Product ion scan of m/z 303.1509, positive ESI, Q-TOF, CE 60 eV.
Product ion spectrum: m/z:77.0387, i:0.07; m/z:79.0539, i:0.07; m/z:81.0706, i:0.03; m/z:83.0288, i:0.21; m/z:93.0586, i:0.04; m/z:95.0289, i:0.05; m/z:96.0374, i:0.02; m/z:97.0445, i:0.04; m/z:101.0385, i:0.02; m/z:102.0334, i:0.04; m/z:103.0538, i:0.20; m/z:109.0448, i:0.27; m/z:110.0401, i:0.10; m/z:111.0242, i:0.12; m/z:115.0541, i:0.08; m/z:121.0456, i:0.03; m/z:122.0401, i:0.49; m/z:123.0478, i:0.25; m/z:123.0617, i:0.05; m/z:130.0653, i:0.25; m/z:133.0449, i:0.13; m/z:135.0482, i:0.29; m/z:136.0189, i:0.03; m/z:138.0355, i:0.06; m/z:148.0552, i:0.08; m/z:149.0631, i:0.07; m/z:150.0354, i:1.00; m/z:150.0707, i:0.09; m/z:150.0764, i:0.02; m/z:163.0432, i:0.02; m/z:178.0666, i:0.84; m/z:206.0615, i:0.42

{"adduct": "[M+H-H2O]+", "formula": "C17H21FN2O3", "smiles": "CC1(O)CCN(C(=O)c2cc(N3CCCC3=O)ccc2F)CC1", "name": "1-[4-fluoro-3-(4-hydroxy-4-methylpiperidine-1-carbonyl)phenyl]pyrrolidin-2-one"}
